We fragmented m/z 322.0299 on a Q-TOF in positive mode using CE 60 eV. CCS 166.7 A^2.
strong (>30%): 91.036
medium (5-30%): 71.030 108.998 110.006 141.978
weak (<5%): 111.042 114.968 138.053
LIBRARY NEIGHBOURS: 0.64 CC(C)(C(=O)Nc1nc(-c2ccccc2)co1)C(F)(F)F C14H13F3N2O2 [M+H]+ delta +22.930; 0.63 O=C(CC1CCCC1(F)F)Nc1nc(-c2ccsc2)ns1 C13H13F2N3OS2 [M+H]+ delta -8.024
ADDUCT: [M+H]+
CANDIDATE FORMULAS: C11H10F3N3OS2 (+2.8 ppm), C8H8F5N3O3S (+6.1 ppm), C9H17Cl2NO5S (+6.8 ppm), C13H9ClFN5S (-7.8 ppm), C7H13ClFN3O6S (+8.9 ppm); 82 CHNOPSFCl formulas within 10 ppm
FORMULA: C11H10F3N3OS2
PRECURSOR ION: C11H11F3N3OS2+
SMILES: c1cc(-c2nsc(NC(=O)C(C)(C)C(F)(F)F)n2)cs1
NAME: 3,3,3-trifluoro-2,2-dimethyl-N-[3-(thiophen-3-yl)-1,2,4-thiadiazol-5-yl]propanamide
